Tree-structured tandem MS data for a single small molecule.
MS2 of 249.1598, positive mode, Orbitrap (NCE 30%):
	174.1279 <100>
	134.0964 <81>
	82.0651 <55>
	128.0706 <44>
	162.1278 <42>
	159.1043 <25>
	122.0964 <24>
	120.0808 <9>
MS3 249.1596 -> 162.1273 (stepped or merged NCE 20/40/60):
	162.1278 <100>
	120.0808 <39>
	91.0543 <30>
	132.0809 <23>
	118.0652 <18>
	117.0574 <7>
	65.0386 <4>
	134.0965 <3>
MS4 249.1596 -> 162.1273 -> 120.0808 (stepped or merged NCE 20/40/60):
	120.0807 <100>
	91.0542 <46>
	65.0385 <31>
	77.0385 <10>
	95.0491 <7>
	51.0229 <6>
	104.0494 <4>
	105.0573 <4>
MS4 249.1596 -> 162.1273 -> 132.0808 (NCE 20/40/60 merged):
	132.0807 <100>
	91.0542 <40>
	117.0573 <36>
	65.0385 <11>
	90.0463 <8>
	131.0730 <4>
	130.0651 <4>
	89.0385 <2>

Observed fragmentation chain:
C14H21N2O2+ -(C3H5NO2)-> C11H16N+ -(C3H6)-> C8H10N+
C14H21N2O2+ -(C3H5NO2)-> C11H16N+ -(C2H6)-> C9H10N+
Q: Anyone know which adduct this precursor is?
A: [M+H]+
Q: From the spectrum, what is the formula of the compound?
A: C14H20N2O2
Q: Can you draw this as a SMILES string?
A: CCC1CN(C)c2ccccc2CN1CC(=O)O
